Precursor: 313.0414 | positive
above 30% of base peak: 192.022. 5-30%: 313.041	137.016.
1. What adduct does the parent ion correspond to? [M+H]+
2. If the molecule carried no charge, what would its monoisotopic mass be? 312.0335
3. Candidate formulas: C13H13ClN2O3S (+1.9 ppm), C14H14ClO4P (+7.4 ppm), C11H12ClF3N2OS (+9.7 ppm), C9H9N6O5P (-9.9 ppm); 92 CHNOPSFCl formulas within 10 ppm
4. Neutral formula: C13H13ClN2O3S
5. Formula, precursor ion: C13H14ClN2O3S+
6. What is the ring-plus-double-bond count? 8
7. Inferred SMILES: O=S1(=O)CCCN1Cc1ncc(-c2cccc(Cl)c2)o1
8. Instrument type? Bruker timsTOF Pro 2
9. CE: 20 eV
10. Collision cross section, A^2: 171.0
